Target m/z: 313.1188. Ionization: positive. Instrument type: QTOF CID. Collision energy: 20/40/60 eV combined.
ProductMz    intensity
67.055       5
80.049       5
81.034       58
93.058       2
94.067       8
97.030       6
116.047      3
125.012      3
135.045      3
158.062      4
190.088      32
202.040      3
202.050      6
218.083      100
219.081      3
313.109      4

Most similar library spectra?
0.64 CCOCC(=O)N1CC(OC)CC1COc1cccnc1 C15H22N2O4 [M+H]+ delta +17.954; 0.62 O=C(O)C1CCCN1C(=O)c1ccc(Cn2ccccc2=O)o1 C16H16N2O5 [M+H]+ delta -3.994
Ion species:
[M+H-H2O]+
Chemical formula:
C17H18N2O5
Label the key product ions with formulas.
218.083 C12H12NO3+; 190.088 C11H12NO2+; 81.034 C5H5O+
Proposed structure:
O=C(O)C1CCCN(C(=O)c2ccc(Cn3ccccc3=O)o2)C1
Name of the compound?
1-{5-[(2-oxo-1,2-dihydropyridin-1-yl)methyl]furan-2-carbonyl}piperidine-3-carboxylic acid
